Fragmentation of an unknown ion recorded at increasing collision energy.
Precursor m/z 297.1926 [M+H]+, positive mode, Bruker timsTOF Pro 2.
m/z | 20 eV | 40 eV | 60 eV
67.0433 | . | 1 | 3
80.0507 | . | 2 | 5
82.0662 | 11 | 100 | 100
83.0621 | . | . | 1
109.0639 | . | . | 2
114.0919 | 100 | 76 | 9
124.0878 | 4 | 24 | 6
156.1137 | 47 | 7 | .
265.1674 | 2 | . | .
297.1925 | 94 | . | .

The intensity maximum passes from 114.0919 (C6H12NO+) at low energy to 82.0662 (C5H8N+) at high energy.
{"fragments": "156.1137 C7H14N3O+; 124.0878 C6H10N3+; 114.0919 C6H12NO+; 82.0662 C5H8N+", "formula": "C14H24N4O3", "smiles": "COCCc1cc(NC(=O)C2CC(OC)CN2C)n(C)n1", "name": "(2S,4S)-4-methoxy-N-[3-(2-methoxyethyl)-1-methyl-1H-pyrazol-5-yl]-1-methylpyrrolidine-2-carboxamide"}
